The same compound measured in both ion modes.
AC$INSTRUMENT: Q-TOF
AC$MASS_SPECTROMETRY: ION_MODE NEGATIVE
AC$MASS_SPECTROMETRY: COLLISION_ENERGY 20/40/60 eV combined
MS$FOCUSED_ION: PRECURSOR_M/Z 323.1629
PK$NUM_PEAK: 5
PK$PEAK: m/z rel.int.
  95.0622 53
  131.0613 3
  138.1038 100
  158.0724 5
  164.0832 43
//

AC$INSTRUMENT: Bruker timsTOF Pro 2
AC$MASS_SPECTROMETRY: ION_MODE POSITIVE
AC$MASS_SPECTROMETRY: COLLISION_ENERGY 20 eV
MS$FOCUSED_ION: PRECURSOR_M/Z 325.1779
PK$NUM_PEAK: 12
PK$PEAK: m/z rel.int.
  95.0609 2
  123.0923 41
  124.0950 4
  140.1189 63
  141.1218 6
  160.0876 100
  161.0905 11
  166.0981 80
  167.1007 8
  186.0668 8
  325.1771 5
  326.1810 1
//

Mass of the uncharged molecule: 324.1702 from 323.1629 as [M-H]-, 324.1706 from 325.1779 as [M+H]+.
FORMULA: C17H20N6O
FRAGMENTS: from the [M-H]- precursor, 164.0832 C8H10N3O-, 158.0724 C9H8N3-, 138.1038 C7H12N3-, 95.0622 C5H7N2-
SMILES: Cc1cc(CC(C)NC(=O)Nc2cnn(-c3ccccc3)c2)n[nH]1
